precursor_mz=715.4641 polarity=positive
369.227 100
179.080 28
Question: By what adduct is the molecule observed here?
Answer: [2M+Na]+
Question: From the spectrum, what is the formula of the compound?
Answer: C19H30N4O2
Question: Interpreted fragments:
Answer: 369.227 C19H30N4NaO2+; 179.080 C7H12N2NaO2+
Question: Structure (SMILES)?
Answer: O=C(NCCNC(=O)N1CCC(N(C)c2ccccc2)CC1)C(C)C
Question: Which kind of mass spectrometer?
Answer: Bruker timsTOF Pro 2
Question: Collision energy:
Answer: 20/40/60 eV combined
Question: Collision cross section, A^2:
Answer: 278.1
